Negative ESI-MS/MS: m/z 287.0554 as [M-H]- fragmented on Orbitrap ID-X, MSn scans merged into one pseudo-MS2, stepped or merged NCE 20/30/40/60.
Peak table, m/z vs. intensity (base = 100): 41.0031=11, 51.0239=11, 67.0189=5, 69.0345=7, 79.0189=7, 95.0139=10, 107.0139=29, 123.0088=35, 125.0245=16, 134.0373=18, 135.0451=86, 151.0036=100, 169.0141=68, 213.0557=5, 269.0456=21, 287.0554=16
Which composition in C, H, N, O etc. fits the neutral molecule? C15H12O6
Biosynthesis-based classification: Shikimates and Phenylpropanoids / Flavonoids
What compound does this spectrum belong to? Isookanin
Putative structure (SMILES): O=C1CC(c2ccc(O)c(O)c2)Oc2c1ccc(O)c2O
Isolated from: Acacia papyrocarpa, Acacia melanoxylon, Acacia confusa
